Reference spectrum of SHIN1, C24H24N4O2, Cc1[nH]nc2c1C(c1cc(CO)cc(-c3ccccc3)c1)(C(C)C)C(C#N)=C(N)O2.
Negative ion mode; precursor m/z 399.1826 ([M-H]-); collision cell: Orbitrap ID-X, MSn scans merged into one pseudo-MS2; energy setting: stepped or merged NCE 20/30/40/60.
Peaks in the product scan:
strong (>30%): 355.118 [C21H15N4O2-] 399.181 [C24H23N4O2-]
medium (5-30%): 41.998 65.014 [C3HN2-] 271.087 [C18H11N2O-] 295.110 298.097 312.113 [C20H14N3O-] 328.108 [C20H14N3O2-] 329.115 [C20H15N3O2-] 356.126 [C21H16N4O2-]
weak (<5%): 293.095
